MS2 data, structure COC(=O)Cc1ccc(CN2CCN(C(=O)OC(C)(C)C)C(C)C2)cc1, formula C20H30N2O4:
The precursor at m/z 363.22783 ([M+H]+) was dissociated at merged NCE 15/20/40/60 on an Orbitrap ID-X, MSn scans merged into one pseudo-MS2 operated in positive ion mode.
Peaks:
'163.07545','100' C10H11O2+
'263.17526','98' C15H23N2O2+
'307.16539','69' C16H23N2O4+
'121.06476','43' C8H9O+
'91.05418','22' C7H7+
'131.04917','22' C9H7O+
'78.04629','17' C6H6+
'57.06967','16' C4H9+
'104.06203','8' C8H8+
'363.22791','7' C20H31N2O4+
'99.09171','7' C5H11N2+
'117.06989','6' C9H9+
